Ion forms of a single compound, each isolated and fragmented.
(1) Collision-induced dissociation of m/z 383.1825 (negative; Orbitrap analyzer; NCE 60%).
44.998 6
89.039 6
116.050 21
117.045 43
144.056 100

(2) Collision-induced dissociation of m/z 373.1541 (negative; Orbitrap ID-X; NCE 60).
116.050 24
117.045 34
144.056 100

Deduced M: 338.1843 from 383.1825 as [M+HCOO]-; 338.1847 from 373.1541 as [M+Cl]-.
FORMULA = C18H22N6O
FRAGMENTS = from the [M+Cl]- precursor, 144.056 C8H6N3-; 117.045 C7H5N2-
SMILES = CC(C)c1cc(C(=O)NCCn2cc(-c3ccccc3)nn2)n(C)n1
